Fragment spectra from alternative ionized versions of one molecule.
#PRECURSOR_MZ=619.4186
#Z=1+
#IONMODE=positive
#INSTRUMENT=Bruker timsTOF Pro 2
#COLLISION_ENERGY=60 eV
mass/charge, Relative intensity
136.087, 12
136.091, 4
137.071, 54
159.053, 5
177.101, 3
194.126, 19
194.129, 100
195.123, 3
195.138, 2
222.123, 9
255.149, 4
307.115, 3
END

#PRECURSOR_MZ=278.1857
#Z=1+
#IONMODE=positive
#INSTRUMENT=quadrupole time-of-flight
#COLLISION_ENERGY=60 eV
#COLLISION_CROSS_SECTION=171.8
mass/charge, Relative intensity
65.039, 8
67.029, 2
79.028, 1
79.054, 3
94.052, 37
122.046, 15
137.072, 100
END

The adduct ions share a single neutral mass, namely 309.2057 from 619.4186 as [2M+H]+, 309.2046 from 278.1857 as [M+H-CH3OH]+.
- Deduce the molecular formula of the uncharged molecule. C16H27N3O3
- Major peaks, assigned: from the [M+H-CH3OH]+ precursor, 137.072 C7H9N2O+
- SMILES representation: COC(=O)C(C)(C)NC(=O)c1cc(C(C)C)n(C(C)(C)C)n1
- What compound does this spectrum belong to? methyl 2-{[1-tert-butyl-5-(propan-2-yl)-1H-pyrazol-3-yl]formamido}-2-methylpropanoate
